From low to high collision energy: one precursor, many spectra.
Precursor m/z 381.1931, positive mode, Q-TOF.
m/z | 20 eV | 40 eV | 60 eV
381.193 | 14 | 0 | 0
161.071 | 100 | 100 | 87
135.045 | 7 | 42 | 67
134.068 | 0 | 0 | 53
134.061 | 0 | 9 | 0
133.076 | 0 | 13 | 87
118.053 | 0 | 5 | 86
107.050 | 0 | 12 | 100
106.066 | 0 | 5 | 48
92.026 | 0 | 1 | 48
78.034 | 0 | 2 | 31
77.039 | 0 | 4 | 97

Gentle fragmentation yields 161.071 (C9H9N2O+) as the main ion, while stronger fragmentation makes 107.050 (C7H7O+) the main ion.
1. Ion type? [M+H]+
2. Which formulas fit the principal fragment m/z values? 161.071 C9H9N2O+, 135.045 C8H7O2+, 133.076 C8H9N2+, 118.053 C7H6N2+, 107.050 C7H7O+, 106.066 C7H8N+, 78.034 C5H4N+, 77.039 C6H5+
3. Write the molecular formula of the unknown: C21H24N4O3
4. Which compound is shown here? N-cyclopropyl-5-[4-(3-methoxybenzoyl)piperazine-1-carbonyl]pyridin-2-amine
5. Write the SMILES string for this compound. COc1cccc(C(=O)N2CCN(C(=O)c3ccc(NC4CC4)nc3)CC2)c1
